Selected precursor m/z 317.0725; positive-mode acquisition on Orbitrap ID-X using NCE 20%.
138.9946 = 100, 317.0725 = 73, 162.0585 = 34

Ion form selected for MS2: [M+H]+
Predicted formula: C13H17ClN2O3S
Main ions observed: 162.0585 C6H12NO2S+; 138.9946 C7H4ClO+
Rings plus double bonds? 6
Identify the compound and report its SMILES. CS(=O)(=O)N1CCCC(NC(=O)c2cccc(Cl)c2)C1
